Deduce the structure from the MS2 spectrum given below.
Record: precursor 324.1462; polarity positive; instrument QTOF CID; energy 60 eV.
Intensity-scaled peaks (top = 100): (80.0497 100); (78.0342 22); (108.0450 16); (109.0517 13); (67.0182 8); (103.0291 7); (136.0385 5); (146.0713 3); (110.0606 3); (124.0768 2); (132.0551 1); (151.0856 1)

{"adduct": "[M+H]+", "formula": "C17H17N5O2", "smiles": "Cn1ccc(C(=O)N2CCN(c3cc(C#N)ccn3)CC2)cc1=O"}
